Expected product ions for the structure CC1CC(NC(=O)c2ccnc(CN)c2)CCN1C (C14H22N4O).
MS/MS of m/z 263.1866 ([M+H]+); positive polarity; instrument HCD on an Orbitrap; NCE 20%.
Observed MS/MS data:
ProductMz | 110.0961 | 112.1117 | 152.0816 | 180.1131 | 232.1445 | 263.1866
RelativeIntensity | 19 | 20 | 2 | 2 | 6 | 100
